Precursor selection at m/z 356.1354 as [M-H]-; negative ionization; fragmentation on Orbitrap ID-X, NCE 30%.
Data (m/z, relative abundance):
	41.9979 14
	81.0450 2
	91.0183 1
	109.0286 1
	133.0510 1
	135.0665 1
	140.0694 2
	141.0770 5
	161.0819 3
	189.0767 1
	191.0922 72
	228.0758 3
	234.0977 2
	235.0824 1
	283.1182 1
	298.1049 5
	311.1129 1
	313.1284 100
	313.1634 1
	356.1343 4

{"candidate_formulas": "C17H27NO3S2 (-1.6 ppm), C13H24FNO9 (-2.3 ppm), C17H19N5O4 (-2.9 ppm); 30 CHNOPSFCl formulas within 5 ppm", "formula": "C17H19N5O4", "neutral_losses": "CHNO (isocyanic acid) to 313.1284", "groups": "amide; alcohol; benzene ring", "smiles": "CC1=C(C(N)=O)C(c2ccc3c(c2)OCO3)n2nc(CCCO)nc2N1"}
